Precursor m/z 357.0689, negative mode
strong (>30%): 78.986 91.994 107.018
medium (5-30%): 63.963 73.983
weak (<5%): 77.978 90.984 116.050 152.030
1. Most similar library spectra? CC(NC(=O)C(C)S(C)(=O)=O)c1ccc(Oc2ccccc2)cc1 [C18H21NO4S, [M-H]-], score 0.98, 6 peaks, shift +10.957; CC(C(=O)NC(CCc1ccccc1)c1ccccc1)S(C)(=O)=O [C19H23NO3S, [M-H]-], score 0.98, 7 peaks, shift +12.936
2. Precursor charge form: [M-H]-
3. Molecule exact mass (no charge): 358.0754
4. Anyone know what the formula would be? C15H19ClN2O4S
5. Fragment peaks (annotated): 107.018 C3H7O2S-; 91.994 C2H4O2S-; 78.986 CH3O2S-; 77.978 CH2O2S-; 73.983 C2H2OS-; 63.963 O2S-
6. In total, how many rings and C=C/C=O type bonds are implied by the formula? 7
7. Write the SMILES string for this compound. CC(C(=O)NC1CCCN(c2ccccc2Cl)C1=O)S(C)(=O)=O
8. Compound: N-[1-(2-chlorophenyl)-2-oxopiperidin-3-yl]-2-methanesulfonylpropanamide
9. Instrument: Bruker timsTOF Pro 2
10. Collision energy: 60 eV
11. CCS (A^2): 180.3
